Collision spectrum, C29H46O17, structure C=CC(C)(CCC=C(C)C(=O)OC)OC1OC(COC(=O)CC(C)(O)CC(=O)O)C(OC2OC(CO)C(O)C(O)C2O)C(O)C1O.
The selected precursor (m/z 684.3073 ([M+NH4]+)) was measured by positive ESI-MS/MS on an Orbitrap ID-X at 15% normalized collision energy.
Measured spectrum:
m/e,RA,Annotation
307.1030,1.000,C12H19O9+
181.1227,0.506,C11H17O2+
163.0604,0.299,C6H11O5+
271.0817,0.196,C12H15O7+
289.0924,0.185,C12H17O8+
325.1133,0.088,C12H21O10+
145.0498,0.079,C6H9O4+
121.1013,0.035,C9H13+
343.1758,0.034,C17H27O7+
127.0393,0.032,C6H7O3+
240.1598,0.029,
487.2171,0.027,C23H35O11+
